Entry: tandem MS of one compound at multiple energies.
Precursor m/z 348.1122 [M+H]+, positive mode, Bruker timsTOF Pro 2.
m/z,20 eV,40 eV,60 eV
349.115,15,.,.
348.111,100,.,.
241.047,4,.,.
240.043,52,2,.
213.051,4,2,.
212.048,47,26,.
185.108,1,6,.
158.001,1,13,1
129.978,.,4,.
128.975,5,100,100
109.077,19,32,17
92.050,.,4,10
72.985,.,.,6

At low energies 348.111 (C17H19ClN3O3+) dominates the spectrum; 128.975 (C5H2ClO2+) does so at high energies.
fragments	240.043 C11H11ClNO3+; 212.048 C10H11ClNO2+; 158.001 C6H5ClNO2+; 128.975 C5H2ClO2+; 109.077 C6H9N2+
formula	C17H18ClN3O3
smiles	Cc1ccc(NC(=O)C2CCN(C(=O)c3ccc(Cl)o3)CC2)nc1
